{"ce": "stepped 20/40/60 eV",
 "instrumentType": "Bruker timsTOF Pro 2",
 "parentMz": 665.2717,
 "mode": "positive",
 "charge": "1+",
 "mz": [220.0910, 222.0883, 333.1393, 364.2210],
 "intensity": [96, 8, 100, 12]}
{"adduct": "[2M+H]+", "neutral_mass": "332.1307", "formula": "C16H20N4O2S", "fragments": "220.0910 C11H14N3S+", "smiles": "CC(=O)NC(C)C(=O)Nc1nnc(C(C)(C)c2ccccc2)s1"}
